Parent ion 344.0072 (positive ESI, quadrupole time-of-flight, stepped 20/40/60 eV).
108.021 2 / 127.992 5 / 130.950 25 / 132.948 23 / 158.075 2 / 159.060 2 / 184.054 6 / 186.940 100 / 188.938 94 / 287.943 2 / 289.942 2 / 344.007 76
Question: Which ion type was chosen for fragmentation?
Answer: [M+H]+
Question: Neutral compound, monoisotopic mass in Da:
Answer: 342.9990
Question: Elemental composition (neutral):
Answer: C12H14BrN3O2S
Question: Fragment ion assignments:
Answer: 186.940 C6H4BrO2+; 184.054 C7H10N3OS+; 130.950 C4H4Br+; 127.992 C3H2N3OS+
Question: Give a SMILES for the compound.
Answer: Cc1cc(Br)oc1C(=O)Nc1nnc(C(C)(C)C)s1
